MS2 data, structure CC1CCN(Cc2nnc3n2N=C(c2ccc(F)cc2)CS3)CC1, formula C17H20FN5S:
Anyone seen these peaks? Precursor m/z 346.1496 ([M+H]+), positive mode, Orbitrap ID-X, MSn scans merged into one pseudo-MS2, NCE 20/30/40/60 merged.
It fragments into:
41.0386 (4) | 42.0339 (6) | 44.0494 (7) | 55.0542 (6) | 69.0697 (10) |
70.0649 (14) | 112.1118 (100) | 346.1494 (18)
